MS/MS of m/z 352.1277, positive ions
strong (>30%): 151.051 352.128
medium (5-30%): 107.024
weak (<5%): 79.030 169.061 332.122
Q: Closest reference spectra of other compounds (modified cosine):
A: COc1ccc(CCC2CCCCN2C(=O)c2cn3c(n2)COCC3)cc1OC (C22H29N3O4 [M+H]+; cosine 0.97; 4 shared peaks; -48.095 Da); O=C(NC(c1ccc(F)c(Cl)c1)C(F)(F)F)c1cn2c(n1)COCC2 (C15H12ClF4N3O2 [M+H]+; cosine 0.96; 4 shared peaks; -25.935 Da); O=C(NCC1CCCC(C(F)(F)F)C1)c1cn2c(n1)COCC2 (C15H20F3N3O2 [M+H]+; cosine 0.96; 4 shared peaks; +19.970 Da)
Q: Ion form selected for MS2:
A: [M+H]+
Q: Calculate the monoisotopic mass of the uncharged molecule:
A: 351.1195
Q: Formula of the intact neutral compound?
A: C17H16F3N3O2
Q: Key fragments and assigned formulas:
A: 151.051 C7H7N2O2+; 107.024 C5H3N2O+
Q: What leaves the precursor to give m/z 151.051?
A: C10H10F3N
Q: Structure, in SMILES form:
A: O=C(c1cn2c(n1)COCC2)N1CCc2cccc(C(F)(F)F)c2C1
Q: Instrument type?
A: Bruker timsTOF Pro 2
Q: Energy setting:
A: 20/40/60 eV combined
Q: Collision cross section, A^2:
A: 176.5
